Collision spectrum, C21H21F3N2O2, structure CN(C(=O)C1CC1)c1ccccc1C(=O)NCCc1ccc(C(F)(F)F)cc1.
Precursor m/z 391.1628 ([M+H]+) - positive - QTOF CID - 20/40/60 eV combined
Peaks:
Abundant (>30%):
202.087 [C12H12NO2+]
Less abundant (5-30%):
69.034 [C4H5O+] 134.061 146.097 [C10H12N+] 174.092
Low abundance (<5%):
106.065 [C7H8N+] 116.050 [C8H6N+] 160.076 [C10H10NO+] 323.136 [C17H18F3N2O+]
Collision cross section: 183.6
